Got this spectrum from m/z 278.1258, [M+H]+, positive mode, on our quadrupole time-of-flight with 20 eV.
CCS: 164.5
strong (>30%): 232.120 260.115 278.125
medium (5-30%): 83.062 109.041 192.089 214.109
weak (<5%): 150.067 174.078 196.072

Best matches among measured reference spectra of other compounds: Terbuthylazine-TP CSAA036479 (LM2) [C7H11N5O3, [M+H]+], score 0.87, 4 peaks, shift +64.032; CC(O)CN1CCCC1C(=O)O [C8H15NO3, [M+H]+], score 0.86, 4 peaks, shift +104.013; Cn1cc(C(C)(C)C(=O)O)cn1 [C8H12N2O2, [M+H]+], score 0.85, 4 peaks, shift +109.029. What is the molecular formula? C12H15N5O3. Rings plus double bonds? 8. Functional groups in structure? carboxylic acid, amide, pyrazole. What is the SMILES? Cn1cc(C(=O)Nc2ccn(C(C)(C)C(=O)O)n2)cn1.
